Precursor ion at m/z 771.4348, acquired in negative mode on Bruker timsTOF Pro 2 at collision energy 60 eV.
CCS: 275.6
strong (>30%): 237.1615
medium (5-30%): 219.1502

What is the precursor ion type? [2M-H]-
Formula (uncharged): C22H30N2O4
What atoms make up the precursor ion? C44H59N4O8-
Note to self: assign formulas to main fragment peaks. 237.1615 C13H21N2O2-; 219.1502 C13H19N2O-
Q: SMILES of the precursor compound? C(=O)(NC1CCC(C(=O)NCC(C(=O)O)c2ccccc2)CC1)C1CCCC1
State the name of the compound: 3-[(4-cyclopentaneamidocyclohexyl)formamido]-2-phenylpropanoic acid
